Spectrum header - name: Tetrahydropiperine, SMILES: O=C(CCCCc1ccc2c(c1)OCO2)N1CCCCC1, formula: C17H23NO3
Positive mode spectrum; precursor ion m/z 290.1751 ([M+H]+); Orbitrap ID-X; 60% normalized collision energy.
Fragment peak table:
peakList = [
    (86.0961,100,"C5H12N+"),
    (69.0696,74,"C5H9+"),
    (112.0754,35,"C6H10NO+"),
    (131.0489,33,"C9H7O+"),
    (135.0439,14,"C8H7O2+"),
    (103.0539,11,"C8H7+"),
    (41.0385,10,"C3H5+"),
    (84.0804,10,"C5H10N+"),
    (168.1380,7,"C10H18NO+"),
    (161.0595,6,"C10H9O2+"),
    (133.0645,6,"C9H9O+"),
    (147.0804,4,"C10H11O+"),
    (70.0648,4,"C4H8N+"),
    (91.0540,3,"C7H7+"),
    (105.0695,3,"C8H9+"),
    (107.0488,2,"C7H7O+"),
    (119.0854,2,"C9H11+")
]
